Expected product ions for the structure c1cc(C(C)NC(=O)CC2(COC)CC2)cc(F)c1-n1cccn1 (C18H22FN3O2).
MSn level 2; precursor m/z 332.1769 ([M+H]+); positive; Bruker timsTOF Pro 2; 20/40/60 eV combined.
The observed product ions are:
101.0390   3
112.0763   7
115.0547   6
135.0614   3
142.0652   6
148.0563   4
162.0717   7
168.0692   2
169.0766   4
174.0595   3
189.0837   100
300.1516   3
Collision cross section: 185.0
